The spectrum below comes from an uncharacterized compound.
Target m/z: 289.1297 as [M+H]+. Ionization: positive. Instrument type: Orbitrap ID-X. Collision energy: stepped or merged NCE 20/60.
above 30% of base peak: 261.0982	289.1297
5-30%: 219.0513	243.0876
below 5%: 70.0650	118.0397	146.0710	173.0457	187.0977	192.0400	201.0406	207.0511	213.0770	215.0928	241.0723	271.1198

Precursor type [M+H]+; M(neutral) = 289.1297 - 1.0073 = 288.1224 Da.
14 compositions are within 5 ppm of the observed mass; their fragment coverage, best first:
C14H16N4O3 +0.6 ppm, 95%
C14H24O2S2 +2.3 ppm, 83%
C10H21FO8 +1.3 ppm, 82%
C11H20ClF3N2O +2.8 ppm, 68%
C12H18F2N4S +1.4 ppm, 57%
The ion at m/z 187.0977 discriminates the candidates: C14H16N4O3 gives C10H11N4+, while C14H24O2S2 offers no subformula.
Result: C14H16N4O3 explains the most MS/MS signal at +0.6 ppm, RDBE 9.
Key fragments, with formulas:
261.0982 C12H13N4O3+, loss of ethylene (C2H4)
243.0876 C12H11N4O2+, loss of C2H6O
219.0513 C9H7N4O3+, loss of C5H10
215.0928 C11H11N4O+, loss of C3H6O2 (methyl acetate or propionic acid)
187.0977 C10H11N4+, loss of C4H6O3
173.0457 C8H5N4O+, loss of C6H12O2
Classification: Organoheterocyclic compounds > Pyridopyrimidines
Here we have piromidic acid, C14H16N4O3, whose SMILES is CCn1cc(C(=O)O)c(=O)c2cnc(N3CCCC3)nc21.
